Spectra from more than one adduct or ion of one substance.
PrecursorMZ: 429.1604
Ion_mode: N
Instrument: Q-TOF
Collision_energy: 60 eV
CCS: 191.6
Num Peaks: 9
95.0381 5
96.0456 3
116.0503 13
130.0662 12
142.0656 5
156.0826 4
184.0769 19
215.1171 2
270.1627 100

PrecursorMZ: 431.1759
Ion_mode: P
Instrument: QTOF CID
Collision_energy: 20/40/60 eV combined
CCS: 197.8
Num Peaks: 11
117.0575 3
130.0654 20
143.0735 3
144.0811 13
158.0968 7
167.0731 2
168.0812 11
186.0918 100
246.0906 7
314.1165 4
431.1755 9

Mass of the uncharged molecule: 430.1677 from 429.1604 as [M-H]-; 430.1686 from 431.1759 as [M+H]+.
Assigned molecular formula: C21H26N4O4S. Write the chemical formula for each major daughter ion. from the [M+H]+ precursor, 246.0906 C9H16N3O3S+; 186.0918 C12H12NO+; 168.0812 C12H10N+; 144.0811 C10H10N+; 130.0654 C9H8N+. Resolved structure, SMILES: Cc1noc(C)c1S(=O)(=O)N1CCN(C(=O)CCCc2c[nH]c3ccccc23)CC1.
